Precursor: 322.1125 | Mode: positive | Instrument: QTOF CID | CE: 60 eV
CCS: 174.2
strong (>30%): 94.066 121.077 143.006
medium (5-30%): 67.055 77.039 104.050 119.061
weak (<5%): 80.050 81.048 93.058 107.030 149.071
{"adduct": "[M+H]+", "formula": "C16H17ClFN3O", "fragments": "149.071 C8H9N2O+, 143.006 C7H5ClF+, 107.030 C7H4F+, 67.055 C5H7+", "smiles": "CN(Cc1c(F)cccc1Cl)C(=O)C1CCCc2[nH]cnc21"}
